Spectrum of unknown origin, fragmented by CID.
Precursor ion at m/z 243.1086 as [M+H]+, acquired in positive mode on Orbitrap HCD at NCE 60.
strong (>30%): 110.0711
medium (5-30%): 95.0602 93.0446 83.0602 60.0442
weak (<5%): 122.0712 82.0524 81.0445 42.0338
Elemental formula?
C9H14N4O4
Detected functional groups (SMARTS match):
carboxylic acid; amide; alcohol; primary amine; imidazole
Annotation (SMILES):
NC(CO)C(=O)NC(Cc1cnc[nH]1)C(=O)O
What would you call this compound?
Ser-His
